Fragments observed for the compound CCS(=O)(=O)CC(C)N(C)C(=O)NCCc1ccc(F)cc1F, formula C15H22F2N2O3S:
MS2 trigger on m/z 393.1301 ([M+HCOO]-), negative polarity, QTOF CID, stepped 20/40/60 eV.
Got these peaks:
"m/z","relative abundance","Annotation"
"136.0570","100","C8H7FN-"
"213.0844","58","C10H11F2N2O-"
"73.0410","31","C2H5N2O-"
"133.0334","30","C5H9O2S-"
"193.0789","24",""
"134.0412","12","C8H5FN-"
"127.0368","9","C7H5F2-"
"105.0012","2","C3H5O2S-"
